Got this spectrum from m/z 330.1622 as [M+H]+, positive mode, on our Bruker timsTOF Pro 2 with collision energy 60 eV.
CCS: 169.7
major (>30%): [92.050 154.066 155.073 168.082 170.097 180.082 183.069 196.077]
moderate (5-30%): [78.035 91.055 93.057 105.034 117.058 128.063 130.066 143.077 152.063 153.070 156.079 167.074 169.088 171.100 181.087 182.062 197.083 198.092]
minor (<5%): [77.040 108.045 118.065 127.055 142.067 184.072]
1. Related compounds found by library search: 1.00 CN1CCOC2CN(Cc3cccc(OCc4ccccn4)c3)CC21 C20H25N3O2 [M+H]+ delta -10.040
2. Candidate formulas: C15H21F2N3O3 (-0.5 ppm), C18H20FN3O2 (+2.9 ppm), C10H25ClFN7S (-4.7 ppm), C9H24ClN7O4 (-8.8 ppm), C17H28ClNOS (-9.4 ppm); 41 CHNOPSFCl formulas within 10 ppm
3. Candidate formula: C18H20FN3O2
4. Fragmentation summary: 198.092 C13H12NO+, 180.082 C10H11FNO+, 168.082 C9H11FNO+, 167.074 C9H10FNO+, 130.066 C6H9FNO+
5. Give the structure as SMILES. NC(=O)C1CC(F)CN1Cc1cccc(OCc2ccccn2)c1
